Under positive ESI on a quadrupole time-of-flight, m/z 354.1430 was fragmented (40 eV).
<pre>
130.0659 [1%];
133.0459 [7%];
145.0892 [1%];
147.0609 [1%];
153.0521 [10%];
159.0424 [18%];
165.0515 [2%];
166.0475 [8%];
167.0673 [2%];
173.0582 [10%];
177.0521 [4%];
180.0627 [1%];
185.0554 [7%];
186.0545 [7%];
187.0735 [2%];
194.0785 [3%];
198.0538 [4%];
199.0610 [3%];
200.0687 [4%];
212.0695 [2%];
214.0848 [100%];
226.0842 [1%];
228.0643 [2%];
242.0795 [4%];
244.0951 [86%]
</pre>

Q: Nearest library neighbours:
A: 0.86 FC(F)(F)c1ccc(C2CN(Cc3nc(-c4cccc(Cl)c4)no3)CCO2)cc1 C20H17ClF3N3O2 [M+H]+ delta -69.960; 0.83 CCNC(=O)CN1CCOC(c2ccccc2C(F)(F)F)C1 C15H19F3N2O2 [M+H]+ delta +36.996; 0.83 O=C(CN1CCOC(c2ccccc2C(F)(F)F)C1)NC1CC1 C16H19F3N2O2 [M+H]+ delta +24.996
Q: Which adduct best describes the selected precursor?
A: [M+H]+
Q: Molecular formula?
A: C17H18F3N3O2
Q: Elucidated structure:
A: FC(F)(F)c1cccc(C2CN(Cc3noc(C4CC4)n3)CCO2)c1
